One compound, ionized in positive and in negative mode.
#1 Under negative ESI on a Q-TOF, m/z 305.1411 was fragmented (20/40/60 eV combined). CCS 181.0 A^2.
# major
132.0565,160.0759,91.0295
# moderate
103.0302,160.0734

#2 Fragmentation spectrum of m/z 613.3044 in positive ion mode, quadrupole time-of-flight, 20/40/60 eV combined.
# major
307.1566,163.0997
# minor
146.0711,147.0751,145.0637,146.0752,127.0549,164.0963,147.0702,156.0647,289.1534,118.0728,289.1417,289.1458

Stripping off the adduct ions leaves 306.1484 from 305.1411 as [M-H]-; 306.1486 from 613.3044 as [2M+H]+.
formula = C18H18N4O
fragments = from the [2M+H]+ precursor, 307.1566 C18H19N4O+; 163.0997 C8H11N4+; 146.0711 C8H8N3+
smiles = O=C(NCCc1nnc2ccccn12)C1CC1c1ccccc1
name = 2-phenyl-N-(2-{[1,2,4]triazolo[4,3-a]pyridin-3-yl}ethyl)cyclopropane-1-carboxamide
